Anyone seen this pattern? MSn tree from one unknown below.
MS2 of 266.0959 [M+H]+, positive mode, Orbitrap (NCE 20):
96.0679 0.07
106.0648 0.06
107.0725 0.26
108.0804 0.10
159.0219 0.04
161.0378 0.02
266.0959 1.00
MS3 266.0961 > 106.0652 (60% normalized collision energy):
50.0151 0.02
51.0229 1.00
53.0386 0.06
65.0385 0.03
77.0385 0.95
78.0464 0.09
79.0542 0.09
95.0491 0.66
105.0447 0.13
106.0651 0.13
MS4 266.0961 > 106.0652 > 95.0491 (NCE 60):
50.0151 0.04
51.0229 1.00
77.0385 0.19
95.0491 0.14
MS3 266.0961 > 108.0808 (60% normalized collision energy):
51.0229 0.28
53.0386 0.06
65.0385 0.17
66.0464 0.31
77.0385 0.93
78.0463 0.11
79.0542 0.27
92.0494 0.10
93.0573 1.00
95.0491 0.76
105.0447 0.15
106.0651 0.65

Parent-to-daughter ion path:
C12H16N3O2S+ -(C5H8N2O2S)-> C7H8N+
C12H16N3O2S+ -(C5H6N2O2S)-> C7H10N+
{"formula": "C12H15N3O2S", "smiles": "Cc1n[nH]c(C)c1S(=O)(=O)N(C)c1ccccc1"}
